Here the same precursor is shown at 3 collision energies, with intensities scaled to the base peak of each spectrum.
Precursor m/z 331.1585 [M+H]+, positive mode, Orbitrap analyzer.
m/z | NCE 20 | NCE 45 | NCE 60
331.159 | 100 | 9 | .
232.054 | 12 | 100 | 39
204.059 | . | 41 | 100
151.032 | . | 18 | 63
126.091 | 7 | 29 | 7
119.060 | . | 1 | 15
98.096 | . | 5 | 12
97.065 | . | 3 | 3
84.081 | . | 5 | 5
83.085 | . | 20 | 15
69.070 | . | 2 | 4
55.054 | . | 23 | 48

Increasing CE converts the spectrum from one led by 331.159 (C17H23N4OS+) to one led by 204.059 (C10H10N3S+).
Which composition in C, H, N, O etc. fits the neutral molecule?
C17H22N4OS
Q: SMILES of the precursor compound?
Cc1ccnc(Nc2nc(C)c(C(=O)N3CCC(C)CC3)s2)c1
Name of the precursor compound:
4-METHYL-N-[4-METHYL-5-(4-METHYLPIPERIDINE-1-CARBONYL)-1,3-THIAZOL-2-YL]PYRIDIN-2-AMINE
